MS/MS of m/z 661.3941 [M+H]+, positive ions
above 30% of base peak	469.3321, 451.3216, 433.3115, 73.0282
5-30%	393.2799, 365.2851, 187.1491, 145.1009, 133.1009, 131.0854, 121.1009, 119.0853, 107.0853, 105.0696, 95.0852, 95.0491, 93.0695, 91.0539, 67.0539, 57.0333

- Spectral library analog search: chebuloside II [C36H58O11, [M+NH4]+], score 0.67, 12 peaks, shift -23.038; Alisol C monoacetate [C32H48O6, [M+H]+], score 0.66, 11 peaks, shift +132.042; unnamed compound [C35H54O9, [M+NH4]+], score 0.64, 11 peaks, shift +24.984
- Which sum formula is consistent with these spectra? C37H56O10
- Structure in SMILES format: CC(=O)OC1CC23CC24CCC(OC2OCC(O)C(O)C2O)C(C)(C)C4CCC3C2(C)CC3OC4(CC(C)C3C12C)OCC1(C)OC14
- Identify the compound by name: 26-Deoxyactein
- Source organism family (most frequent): Ranunculaceae
- Instrument: Orbitrap ID-X
- Which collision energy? merged NCE 15/20/60
